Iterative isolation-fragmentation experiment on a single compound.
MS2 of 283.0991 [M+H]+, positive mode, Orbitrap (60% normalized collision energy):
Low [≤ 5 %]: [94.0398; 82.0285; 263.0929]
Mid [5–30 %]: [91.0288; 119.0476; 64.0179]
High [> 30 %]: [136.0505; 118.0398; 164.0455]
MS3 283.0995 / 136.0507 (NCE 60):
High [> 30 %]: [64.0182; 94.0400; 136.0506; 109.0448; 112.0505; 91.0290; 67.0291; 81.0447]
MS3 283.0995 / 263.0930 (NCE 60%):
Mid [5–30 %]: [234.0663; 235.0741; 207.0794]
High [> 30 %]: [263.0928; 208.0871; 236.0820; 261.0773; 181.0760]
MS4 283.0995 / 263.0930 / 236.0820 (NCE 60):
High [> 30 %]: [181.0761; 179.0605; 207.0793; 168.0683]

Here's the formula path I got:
C15H12FN4O+, minus FH gives C15H11N4O+, minus CHN gives C14H10N3O+
Molecular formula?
C15H11FN4O
Propose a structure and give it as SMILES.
c1c(F)ccc2c1N(C(=O)c1ccnc3nc[nH]c13)CC2
